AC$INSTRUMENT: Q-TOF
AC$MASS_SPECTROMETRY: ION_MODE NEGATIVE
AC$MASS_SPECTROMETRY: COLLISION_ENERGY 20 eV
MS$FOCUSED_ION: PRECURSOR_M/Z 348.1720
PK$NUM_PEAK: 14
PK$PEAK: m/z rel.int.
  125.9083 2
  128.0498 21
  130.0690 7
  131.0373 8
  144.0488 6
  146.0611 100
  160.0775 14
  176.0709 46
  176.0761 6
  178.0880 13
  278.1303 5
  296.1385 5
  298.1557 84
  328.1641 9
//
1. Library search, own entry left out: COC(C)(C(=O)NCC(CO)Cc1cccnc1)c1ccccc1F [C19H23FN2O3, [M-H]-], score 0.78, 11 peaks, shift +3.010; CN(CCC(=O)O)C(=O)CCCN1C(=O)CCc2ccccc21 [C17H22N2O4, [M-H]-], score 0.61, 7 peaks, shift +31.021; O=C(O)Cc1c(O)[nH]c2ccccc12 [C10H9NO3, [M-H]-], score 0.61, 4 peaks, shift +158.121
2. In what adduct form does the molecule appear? [M-H]-
3. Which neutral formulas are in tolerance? C18H24FN3O3 (-2.6 ppm), C9H26F2N7O3P (-2.9 ppm), C10H26ClF2N7O2 (-3.4 ppm), C16H29FNO4P (-7.3 ppm), C17H29ClFNO3 (-7.8 ppm); 39 CHNOPSFCl formulas within 10 ppm
4. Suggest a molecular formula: C18H24FN3O3
5. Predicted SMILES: COC(C)(C(=O)NCC(CO)Cc1cnn(C)c1)c1ccccc1F
